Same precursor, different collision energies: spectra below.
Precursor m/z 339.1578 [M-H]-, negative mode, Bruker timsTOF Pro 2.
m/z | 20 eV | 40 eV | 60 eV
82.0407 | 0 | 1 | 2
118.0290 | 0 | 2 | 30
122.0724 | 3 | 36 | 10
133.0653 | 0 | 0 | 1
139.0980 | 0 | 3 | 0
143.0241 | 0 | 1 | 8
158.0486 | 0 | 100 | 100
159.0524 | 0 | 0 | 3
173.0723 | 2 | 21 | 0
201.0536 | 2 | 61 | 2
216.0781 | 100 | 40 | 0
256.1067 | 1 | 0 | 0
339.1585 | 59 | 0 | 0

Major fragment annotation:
216.0781 C11H10N3O2-; 201.0536 C8H5N6O-; 173.0723 C10H9N2O-; 122.0724 C6H8N3-
Neutral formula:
C17H20N6O2
Molecular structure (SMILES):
CCC(NC(=O)c1cc(-c2ccc(OC)cc2)n[nH]1)c1nc(C)n[nH]1
